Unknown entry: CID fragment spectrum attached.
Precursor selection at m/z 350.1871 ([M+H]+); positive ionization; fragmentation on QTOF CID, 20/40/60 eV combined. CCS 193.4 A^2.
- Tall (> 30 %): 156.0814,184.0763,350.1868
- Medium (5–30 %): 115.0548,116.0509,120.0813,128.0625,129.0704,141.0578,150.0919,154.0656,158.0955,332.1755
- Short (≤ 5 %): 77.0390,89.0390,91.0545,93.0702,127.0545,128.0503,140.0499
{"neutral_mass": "349.1790", "diagnostic_ions": "77.0390 = phenyl", "formula": "C21H23N3O2", "rdbe": "12", "groups": "amide, methoxy, benzene ring, pyridine", "smiles": "COc1c(C)cnc(CNC(=O)c2cc3cc(C)ccc3nc2C)c1C", "name": "N-[(4-methoxy-3,5-dimethylpyridin-2-yl)methyl]-2,6-dimethylquinoline-3-carboxamide"}
